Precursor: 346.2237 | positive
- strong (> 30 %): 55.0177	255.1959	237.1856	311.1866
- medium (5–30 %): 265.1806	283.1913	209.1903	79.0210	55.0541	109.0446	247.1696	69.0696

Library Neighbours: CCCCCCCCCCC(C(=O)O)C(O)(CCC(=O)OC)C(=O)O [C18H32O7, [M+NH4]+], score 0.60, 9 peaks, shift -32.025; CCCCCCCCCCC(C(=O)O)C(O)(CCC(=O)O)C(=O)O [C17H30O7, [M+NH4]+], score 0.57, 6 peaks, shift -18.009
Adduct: [M+NH4]+
Neutral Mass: 328.1886
Formula: C17H28O6
Fragments: 255.1959 C15H27O3+, 237.1856 C15H25O2+, 55.0177 C3H3O+
Rdbe: 4
Class: Organic acids and derivatives > Carboxylic acids and derivatives > Tricarboxylic acids and derivatives
Smiles: CCCCCCCCCCC(C(=O)O)C1(C(=O)O)CCC(=O)O1
Name: Spiculisporic acid
Instrument: Orbitrap ID-X
Collision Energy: stepped or merged NCE 15/20/60
